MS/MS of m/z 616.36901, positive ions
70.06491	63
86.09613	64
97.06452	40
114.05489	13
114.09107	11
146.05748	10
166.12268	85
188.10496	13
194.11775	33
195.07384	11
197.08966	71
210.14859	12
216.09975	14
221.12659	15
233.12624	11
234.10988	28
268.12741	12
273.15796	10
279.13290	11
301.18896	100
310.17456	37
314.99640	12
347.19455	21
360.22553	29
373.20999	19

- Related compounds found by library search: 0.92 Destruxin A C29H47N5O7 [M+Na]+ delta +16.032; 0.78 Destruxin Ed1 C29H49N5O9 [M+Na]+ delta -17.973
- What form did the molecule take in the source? [M+Na]+
- Best-fit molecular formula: C30H51N5O7
- Which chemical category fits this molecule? Depsipeptides
- Which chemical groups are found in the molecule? lactone; lactam; pyrrolidine
- Elucidated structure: CCC(C)C1NC(=O)C2CCCN2C(=O)C(CC(C)C)OC(=O)CCNC(=O)C(C)N(C)C(=O)C(C(C)C)N(C)C1=O
- Molecule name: Destruxin B
- Occurs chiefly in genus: Metarhizium
- Instrument: Orbitrap ID-X
- Collision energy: 60% (normalized)
